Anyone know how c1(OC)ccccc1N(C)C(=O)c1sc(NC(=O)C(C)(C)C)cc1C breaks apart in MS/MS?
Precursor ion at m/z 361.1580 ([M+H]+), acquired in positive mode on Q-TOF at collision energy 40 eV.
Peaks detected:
mz_array = [85.0106,120.0450,121.0520,136.0761,138.0920,140.0170,141.0011,149.0478,164.0716,224.0749,226.0724]
intensity_array = [4,3,3,7,2,58,5,63,22,100,7]
annotation = ["","C7H6NO+","C7H7NO+","C8H10NO+","C8H12NO+","C6H6NOS+","","C8H7NO2+","C9H10NO2+","C11H14NO2S+",""]
Collision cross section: 187.4
